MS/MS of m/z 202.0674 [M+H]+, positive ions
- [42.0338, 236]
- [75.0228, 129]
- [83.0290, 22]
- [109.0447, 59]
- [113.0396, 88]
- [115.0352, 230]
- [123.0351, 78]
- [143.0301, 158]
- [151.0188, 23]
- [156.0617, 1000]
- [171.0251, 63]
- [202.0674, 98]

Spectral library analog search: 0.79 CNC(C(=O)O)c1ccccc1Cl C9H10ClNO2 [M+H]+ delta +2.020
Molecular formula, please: C9H9F2NO2
Inferred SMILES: CNC(C(=O)O)c1cc(F)ccc1F
MS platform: Orbitrap ID-X, MSn scans merged into one pseudo-MS2
Energy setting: merged NCE 20/30/40/60
